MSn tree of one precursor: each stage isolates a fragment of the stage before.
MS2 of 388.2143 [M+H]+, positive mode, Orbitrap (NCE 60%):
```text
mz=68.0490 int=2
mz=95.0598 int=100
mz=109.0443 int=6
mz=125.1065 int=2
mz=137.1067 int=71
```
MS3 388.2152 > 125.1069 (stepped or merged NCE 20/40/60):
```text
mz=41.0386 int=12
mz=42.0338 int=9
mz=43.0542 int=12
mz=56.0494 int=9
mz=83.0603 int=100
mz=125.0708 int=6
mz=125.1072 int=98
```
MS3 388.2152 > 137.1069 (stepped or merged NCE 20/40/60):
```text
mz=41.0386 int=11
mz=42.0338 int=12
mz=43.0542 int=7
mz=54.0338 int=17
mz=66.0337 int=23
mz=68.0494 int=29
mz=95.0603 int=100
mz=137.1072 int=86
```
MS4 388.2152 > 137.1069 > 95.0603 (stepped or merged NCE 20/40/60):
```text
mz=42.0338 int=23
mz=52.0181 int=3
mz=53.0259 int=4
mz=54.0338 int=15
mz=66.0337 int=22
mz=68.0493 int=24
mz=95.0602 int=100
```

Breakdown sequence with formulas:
C20H27FN5O2+ -(C13H14FN3O2)-> C7H13N2+
C20H27FN5O2+ -(C12H14FN3O2)-> C8H13N2+ -(C3H6)-> C5H7N2+
formula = C20H26FN5O2
name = 2-{3-[(4-FLUOROPHENYL)METHYL]-2-OXOIMIDAZOLIDIN-1-YL}-N-[(3-METHYL-1-PROPYL-1H-PYRAZOL-4-YL)METHYL]ACETAMIDE
smiles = CCCn1cc(CNC(=O)CN2CCN(Cc3ccc(F)cc3)C2=O)c(C)n1
